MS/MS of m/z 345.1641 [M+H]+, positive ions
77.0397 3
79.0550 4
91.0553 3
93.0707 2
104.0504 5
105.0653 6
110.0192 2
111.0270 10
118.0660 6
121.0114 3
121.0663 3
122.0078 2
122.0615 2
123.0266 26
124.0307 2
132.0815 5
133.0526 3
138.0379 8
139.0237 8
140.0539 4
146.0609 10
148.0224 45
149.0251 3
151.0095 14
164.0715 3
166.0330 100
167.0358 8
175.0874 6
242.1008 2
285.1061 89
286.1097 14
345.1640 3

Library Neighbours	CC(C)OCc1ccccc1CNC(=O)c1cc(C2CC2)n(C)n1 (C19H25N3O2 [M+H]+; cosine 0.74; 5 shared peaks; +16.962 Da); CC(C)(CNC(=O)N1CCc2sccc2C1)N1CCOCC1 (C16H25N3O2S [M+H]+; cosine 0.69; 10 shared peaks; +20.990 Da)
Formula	C19H24N2O2S
Rdbe	9
Groups	urea; benzene ring; thiophene
Smiles	CC(C)OCc1ccccc1CNC(=O)N1CCc2sccc2C1
Name	N-({2-[(propan-2-yloxy)methyl]phenyl}methyl)-4H,5H,6H,7H-thieno[3,2-c]pyridine-5-carboxamide
Instrument	Bruker timsTOF Pro 2
Collision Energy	20/40/60 eV combined
Ccs	183.3
